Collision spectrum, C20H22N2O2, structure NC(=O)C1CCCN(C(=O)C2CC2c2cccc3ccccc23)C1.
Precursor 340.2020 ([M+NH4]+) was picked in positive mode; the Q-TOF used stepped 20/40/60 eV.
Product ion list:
tall: 122.060,150.056,233.129,340.202. medium: 78.034,94.029,94.065,104.050,132.045,205.097. short: 77.038,84.081,93.057,122.024,179.082,260.164.
Collision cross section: 178.6
